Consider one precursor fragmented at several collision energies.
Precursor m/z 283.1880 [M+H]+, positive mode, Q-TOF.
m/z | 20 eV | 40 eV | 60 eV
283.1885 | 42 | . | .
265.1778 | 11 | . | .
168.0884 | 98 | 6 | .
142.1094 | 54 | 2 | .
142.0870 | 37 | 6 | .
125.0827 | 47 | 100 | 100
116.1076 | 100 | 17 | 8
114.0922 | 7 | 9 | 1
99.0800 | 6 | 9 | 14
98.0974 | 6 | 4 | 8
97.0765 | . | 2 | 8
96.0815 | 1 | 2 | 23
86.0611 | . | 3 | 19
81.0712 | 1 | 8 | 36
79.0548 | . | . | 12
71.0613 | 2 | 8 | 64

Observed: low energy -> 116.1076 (C6H14NO+) base peak; high energy -> 125.0827 (C5H9N4+) base peak.
FRAGMENTS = 265.1778 C12H21N6O+; 168.0884 C6H10N5O+; 142.1094 C5H12N5+; 142.0870 C7H12NO2+; 125.0827 C5H9N4+; 116.1076 C6H14NO+; 99.0800 C6H11O+; 96.0815 C6H10N+
FORMULA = C12H22N6O2
SMILES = CN(C)c1nnc(CNC(=O)N2CCCC2(C)CO)[nH]1
